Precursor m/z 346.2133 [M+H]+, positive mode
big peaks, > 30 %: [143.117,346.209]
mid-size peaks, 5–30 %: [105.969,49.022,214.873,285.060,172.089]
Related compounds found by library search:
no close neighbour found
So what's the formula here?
C19H27N3O3
Determine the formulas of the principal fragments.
143.117 C7H15N2O+
Unsaturation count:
8
Molecular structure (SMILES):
COc1cccc(C2CC(NC(=O)N3CCC(NC(C)=O)CC3)C2)c1
Record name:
4-acetamido-N-[(1r,3r)-3-(3-methoxyphenyl)cyclobutyl]piperidine-1-carboxamide
Which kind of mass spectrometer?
Bruker timsTOF Pro 2
Collision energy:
20 eV
CCS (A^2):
271.3
